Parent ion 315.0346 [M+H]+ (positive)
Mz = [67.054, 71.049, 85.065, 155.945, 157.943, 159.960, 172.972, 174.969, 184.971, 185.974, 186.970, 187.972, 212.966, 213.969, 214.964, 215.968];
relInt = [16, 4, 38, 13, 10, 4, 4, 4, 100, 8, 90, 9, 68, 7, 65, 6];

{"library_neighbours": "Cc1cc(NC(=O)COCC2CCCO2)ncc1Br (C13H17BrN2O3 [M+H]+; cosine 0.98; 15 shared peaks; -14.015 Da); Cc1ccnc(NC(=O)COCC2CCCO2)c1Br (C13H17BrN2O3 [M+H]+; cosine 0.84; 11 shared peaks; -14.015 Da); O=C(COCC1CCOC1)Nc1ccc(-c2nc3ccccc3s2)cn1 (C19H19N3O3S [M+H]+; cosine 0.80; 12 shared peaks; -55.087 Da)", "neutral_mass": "314.0266", "formula": "C12H15BrN2O3", "smiles": "c1cc(NC(=O)COCC2CCCO2)ncc1Br", "instrument": "Bruker timsTOF Pro 2", "collision_energy": "40 eV", "ccs": "158.8"}
